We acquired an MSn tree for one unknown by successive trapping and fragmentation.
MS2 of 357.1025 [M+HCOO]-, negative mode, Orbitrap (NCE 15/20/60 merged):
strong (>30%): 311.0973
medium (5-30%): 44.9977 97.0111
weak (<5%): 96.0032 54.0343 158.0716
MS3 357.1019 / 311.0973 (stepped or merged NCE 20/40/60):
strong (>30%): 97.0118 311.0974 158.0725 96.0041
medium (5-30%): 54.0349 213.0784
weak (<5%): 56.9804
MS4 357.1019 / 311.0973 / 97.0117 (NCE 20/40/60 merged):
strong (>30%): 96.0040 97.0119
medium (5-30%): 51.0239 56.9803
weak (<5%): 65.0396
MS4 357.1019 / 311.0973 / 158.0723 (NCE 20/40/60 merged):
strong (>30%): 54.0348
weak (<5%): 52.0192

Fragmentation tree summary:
C17H17N4O3S-, minus CH2O2 gives C16H15N4OS-, minus C11H10N4O gives C5H5S-
C17H17N4O3S-, minus CH2O2 gives C16H15N4OS-, minus C7H7NOS gives C9H8N3-
Formula: C16H16N4OS
Smiles: Cn1nc(-c2ccncc2)cc1CNC(=O)Cc1cccs1
